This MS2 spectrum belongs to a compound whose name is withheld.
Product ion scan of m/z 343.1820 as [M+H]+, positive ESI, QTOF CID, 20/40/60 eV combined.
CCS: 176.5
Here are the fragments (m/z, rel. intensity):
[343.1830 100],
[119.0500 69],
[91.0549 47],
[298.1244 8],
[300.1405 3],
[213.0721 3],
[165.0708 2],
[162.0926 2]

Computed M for [M+H]+: 343.1820 - 1.0073 = 342.1747
There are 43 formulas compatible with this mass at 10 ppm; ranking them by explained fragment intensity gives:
C20H23FN2O2 +1.1 ppm, 100%
C23H22N2O +4.4 ppm, 100%
C16H19FN8 +8.9 ppm, 99%
C13H23FN8S -0.9 ppm, 98%
C12H22N8O4 -4.9 ppm, 98%
Both C20H23FN2O2 and C23H22N2O annotate the same product ions, yet the formula is C20H23FN2O2 (+1.1 ppm, RDBE 10).
Consistent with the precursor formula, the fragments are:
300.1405 C18H19FNO2+, loss of C2H5N
298.1244 C18H17FNO2+, loss of dimethylamine or ethylamine (C2H7N)
Correct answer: CN(C)Cc1cccc(C(=O)N2CC(O)CC2c2ccc(F)cc2)c1 with formula C20H23FN2O2
